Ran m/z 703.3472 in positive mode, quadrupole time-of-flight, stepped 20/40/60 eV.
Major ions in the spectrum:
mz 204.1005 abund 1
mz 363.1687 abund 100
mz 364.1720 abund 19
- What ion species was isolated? [2M+Na]+
- What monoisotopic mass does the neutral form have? 340.1787
- Predicted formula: C20H24N2O3
- What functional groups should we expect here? ester; methoxy; tertiary amine; benzene ring; pyrrolidine
- SMILES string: C1CCC2C(C1)CC(C(=O)OC)N2Cc1cc(-c2ccccc2)no1
